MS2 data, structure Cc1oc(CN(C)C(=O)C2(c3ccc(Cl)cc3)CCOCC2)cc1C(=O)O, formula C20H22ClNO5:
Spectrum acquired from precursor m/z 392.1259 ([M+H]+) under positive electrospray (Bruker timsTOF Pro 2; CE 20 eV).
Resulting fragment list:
**30-100%** 139.0399 [C7H7O3+], 195.0578 [C11H12ClO+]
**5-30%** 254.0949 [C13H17ClNO2+], 266.0945 [C14H17ClNO2+]
**0-5%** 121.0294 [C7H5O2+], 236.0835 [C13H15ClNO+], 374.1151 [C20H21ClNO4+], 392.1266 [C20H23ClNO5+]
